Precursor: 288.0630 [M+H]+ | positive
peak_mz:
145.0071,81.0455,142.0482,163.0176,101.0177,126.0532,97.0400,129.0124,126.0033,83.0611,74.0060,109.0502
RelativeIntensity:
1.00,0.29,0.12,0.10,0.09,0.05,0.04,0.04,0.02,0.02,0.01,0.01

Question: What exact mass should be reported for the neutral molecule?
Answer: 287.0551
Question: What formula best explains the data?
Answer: C8H12F3N3O3S
Question: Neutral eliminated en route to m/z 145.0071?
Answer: C4H8F3NO
Question: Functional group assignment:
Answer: alcohol; sulfonamide; imidazole; trifluoromethyl
Question: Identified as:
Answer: N,1-dimethyl-N-(3,3,3-trifluoro-2-hydroxypropyl)-1H-imidazole-4-sulfonamide
Question: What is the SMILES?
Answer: CN(CC(O)C(F)(F)F)S(=O)(=O)c1cn(C)cn1
Question: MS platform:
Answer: Bruker timsTOF Pro 2
Question: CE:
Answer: 40 eV
Question: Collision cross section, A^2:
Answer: 152.0
